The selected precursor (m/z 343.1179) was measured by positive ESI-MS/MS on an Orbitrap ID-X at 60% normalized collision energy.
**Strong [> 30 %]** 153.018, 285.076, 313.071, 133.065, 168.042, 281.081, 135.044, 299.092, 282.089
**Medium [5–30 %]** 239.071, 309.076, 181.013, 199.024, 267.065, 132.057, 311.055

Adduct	[M+H]+
Formula	C19H18O6
Groups	methoxy; benzene ring
Smiles	COc1ccc(-c2cc(=O)c3c(OC)c(OC)c(OC)cc3o2)cc1
Name	Scutellarein tetramethyl ether
Main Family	Lamiaceae
